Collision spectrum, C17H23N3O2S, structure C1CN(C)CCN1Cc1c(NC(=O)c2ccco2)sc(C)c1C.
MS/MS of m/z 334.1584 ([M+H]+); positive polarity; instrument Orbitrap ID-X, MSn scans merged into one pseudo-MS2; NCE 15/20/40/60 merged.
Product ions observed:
- > 30 %: 58.0650 [C3H8N+], 95.0125 [C5H3O2+], 101.1071 [C5H13N2+], 166.0320 [C8H8NOS+], 234.0585 [C12H12NO2S+]
- 5–30 %: 44.0495 [C2H6N+], 206.0634 [C11H12NOS+], 334.1589 [C17H24N3O2S+]
